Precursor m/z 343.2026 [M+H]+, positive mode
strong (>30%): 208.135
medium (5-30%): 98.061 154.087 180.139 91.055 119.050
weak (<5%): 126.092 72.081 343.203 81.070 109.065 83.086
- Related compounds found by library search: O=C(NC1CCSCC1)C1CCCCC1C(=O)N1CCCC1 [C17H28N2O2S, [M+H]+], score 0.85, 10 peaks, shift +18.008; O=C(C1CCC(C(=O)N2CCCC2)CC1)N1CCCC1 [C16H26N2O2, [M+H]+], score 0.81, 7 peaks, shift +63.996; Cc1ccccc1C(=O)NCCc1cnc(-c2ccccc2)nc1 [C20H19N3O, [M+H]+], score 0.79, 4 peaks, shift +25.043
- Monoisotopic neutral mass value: 342.1943
- Which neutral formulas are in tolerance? C14H32Cl2N4O (0.0 ppm), C20H26N2O3 (+2.9 ppm), C11H31N6O2PS (-4.0 ppm), C10H24F2N8O3 (+4.0 ppm); 39 CHNOPSFCl formulas within 10 ppm
- What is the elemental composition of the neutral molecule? C20H26N2O3
- Structural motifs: amide, benzene ring, pyrrolidine
- Which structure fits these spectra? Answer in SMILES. O=C(NC1COc2ccccc21)C1CCCCC1C(=O)N1CCCC1
- Instrument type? Bruker timsTOF Pro 2
- Collision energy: stepped 20/40/60 eV
- CCS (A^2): 186.4
